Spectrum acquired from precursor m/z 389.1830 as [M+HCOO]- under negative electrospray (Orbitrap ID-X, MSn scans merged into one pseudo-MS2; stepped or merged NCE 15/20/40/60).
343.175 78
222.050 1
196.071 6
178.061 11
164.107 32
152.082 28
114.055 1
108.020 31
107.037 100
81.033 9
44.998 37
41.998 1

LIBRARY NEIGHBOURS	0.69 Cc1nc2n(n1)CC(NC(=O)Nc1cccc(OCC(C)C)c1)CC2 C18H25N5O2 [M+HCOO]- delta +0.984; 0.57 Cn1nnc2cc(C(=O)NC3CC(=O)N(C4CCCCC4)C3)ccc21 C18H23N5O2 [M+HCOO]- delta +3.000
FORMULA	C18H24N4O3
FRAGMENTS	343.175 C18H23N4O3-; 178.061 C8H8N3O2-; 152.082 C7H10N3O-; 108.020 C4H2N3O-; 81.033 C3H3N3-
GROUPS	urea; benzene ring; pyrazole
SMILES	CCCCOc1ccc(NC(=O)Nc2cnn(C3CCOC3)c2)cc1
